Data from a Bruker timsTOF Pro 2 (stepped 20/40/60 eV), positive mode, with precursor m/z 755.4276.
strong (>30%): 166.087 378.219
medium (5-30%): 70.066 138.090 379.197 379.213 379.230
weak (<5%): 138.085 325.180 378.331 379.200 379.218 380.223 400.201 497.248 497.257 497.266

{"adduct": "[2M+H]+", "neutral_mass": "377.2103", "formula": "C23H27N3O2", "fragments": "378.219 C23H28N3O2+, 166.087 C9H12NO2+, 138.090 C8H12NO+, 70.066 C4H8N+", "diagnostic_ions": "70.066 = pyrrolinium (proline/pyrrolidine immonium)", "groups": "amide, benzene ring, pyridine, piperidine, pyrrolidine", "smiles": "O=C(C1CCCN1C(=O)C1CC1)N1CCC(c2cccc3cnccc23)CC1"}
